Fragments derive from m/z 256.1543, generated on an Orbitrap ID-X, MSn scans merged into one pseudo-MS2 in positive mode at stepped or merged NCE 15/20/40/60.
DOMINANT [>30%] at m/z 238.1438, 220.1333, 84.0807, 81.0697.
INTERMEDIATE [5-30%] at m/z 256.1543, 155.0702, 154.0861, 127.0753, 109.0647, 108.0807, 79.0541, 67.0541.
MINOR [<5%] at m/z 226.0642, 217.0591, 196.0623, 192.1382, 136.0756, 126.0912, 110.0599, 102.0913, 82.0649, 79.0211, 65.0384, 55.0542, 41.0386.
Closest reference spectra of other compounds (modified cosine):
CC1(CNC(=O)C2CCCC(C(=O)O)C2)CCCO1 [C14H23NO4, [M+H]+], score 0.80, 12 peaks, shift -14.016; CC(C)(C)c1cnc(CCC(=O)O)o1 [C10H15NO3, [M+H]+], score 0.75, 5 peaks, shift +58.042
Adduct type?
[M+H]+
So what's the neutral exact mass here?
255.1471
Molecular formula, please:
C13H21NO4
Putative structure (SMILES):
O=C(O)C1CCCC(C(=O)NCC2(CO)CC2)C1
